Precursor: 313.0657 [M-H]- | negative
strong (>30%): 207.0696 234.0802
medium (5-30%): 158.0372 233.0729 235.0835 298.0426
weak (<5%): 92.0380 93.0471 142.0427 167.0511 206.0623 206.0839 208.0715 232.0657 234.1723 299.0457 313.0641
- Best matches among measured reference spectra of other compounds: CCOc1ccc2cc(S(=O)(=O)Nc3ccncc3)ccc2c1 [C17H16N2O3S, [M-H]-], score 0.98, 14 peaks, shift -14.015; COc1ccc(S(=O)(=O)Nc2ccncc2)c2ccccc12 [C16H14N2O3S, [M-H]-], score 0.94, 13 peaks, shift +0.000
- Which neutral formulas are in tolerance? C8H16ClFN6O2S (+0.6 ppm), C16H14N2O3S (+1.5 ppm), C13H12F6O2 (-3.7 ppm); 66 CHNOPSFCl formulas within 10 ppm
- Which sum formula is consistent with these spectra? C16H14N2O3S
- Precursor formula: C16H13N2O3S-
- Peak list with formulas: 298.0426 C15H10N2O3S-
- Deduced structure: COc1ccc2cc(S(=O)(=O)Nc3ccncc3)ccc2c1
- Instrument: Bruker timsTOF Pro 2
- Energy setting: 40 eV
- Collision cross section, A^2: 175.4
